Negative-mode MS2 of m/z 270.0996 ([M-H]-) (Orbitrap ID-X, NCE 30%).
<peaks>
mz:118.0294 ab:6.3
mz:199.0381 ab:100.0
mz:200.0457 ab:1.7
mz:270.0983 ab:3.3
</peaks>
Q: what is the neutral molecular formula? C13H13N5O2
Any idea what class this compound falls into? Triazolopyrimidines
Deduced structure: CCCOc1ccccc1-c1nc2[nH][nH]nc-2c(=O)n1
Molecule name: Zaprinast
